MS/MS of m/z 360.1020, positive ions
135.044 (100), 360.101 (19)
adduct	[M+H]+
formula	C17H17N3O4S
smiles	O=C(Cc1csc(N2CCCC2=O)n1)NCc1ccc2c(c1)OCO2
instrument	Bruker timsTOF Pro 2
collision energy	20 eV
ccs	188.7
